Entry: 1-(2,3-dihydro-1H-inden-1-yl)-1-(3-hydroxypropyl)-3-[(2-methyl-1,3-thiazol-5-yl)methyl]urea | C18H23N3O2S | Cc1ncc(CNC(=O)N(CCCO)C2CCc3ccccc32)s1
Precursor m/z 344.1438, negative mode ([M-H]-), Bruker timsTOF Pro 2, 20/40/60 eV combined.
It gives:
strong (>30%): 98.007 [C4H4NS-] 111.987 344.145 [C18H22N3O2S-]
medium (5-30%): 127.033 [C5H7N2S-] 153.014 [C6H5N2OS-] 228.081 [C9H14N3O2S-]
weak (<5%): 115.053 130.065 [C9H8N-] 286.100 [C15H16N3OS-]
Collision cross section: 185.9
